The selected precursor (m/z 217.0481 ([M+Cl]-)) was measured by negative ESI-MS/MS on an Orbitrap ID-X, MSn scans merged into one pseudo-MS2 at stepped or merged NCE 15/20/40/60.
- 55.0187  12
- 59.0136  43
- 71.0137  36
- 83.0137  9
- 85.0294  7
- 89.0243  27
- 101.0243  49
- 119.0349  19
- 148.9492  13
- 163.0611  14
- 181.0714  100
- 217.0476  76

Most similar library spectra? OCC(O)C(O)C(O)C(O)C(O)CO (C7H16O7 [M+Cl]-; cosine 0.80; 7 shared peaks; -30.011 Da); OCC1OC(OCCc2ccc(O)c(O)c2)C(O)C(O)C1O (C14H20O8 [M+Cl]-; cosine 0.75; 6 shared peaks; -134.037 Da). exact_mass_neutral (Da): 182.0790. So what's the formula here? C6H14O6. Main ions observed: 181.0714 C6H13O6-; 101.0243 C4H5O3-; 59.0136 C2H3O2-. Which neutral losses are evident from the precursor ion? ClH (hydrogen chloride) to 181.0714. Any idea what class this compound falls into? Organooxygen compounds / Carbohydrates and carbohydrate conjugates. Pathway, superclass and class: Carbohydrates > Saccharides > Monosaccharides. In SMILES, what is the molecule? OCC(O)C(O)C(O)C(O)CO.
